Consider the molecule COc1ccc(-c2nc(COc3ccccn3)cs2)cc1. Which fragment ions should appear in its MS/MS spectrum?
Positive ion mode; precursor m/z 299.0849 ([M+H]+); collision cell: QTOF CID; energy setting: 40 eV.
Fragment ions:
TALL, > 30 %:
134.0608 204.0491 [C11H10NOS+]
MEDIUM, 5–30 %:
70.9952 177.0381 189.0231
SHORT, ≤ 5 %:
134.0197 160.0808 162.0135 173.0323 209.0260
